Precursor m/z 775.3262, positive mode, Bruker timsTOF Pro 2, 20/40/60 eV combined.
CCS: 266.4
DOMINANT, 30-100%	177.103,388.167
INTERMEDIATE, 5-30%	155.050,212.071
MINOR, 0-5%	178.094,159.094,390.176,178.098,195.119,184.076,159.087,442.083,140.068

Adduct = [2M+H]+
Neutral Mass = 387.1583
Formula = C23H21N3O3
Precursor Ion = C46H43N6O6+
Smiles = O=C(CNC(=O)c1ccc2ccccc2c1)Nc1ccccc1N1CCCC1=O
